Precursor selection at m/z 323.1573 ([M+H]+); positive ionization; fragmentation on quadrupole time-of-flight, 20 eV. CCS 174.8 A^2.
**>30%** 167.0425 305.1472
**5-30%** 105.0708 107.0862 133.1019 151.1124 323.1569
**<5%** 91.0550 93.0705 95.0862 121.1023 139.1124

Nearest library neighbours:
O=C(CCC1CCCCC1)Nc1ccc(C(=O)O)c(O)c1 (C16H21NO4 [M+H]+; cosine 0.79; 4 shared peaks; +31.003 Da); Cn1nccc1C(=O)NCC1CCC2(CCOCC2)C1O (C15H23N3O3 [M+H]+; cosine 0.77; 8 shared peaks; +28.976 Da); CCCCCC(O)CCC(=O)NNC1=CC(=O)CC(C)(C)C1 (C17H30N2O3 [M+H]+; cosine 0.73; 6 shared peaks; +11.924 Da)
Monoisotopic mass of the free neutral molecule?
322.1493
Candidate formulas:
C10H20F2N8S (+0.2 ppm), C12H23F5N2S (-0.6 ppm), C17H20F2N2O2 (+2.3 ppm), C12H20F6N2O (+6.3 ppm), C15H28FO2PS (-9.8 ppm); 37 CHNOPSFCl formulas within 10 ppm
Neutral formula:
C17H20F2N2O2
Tentative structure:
N#Cc1cc(F)c(NCC2CCC3(CCOCC3)C2O)c(F)c1
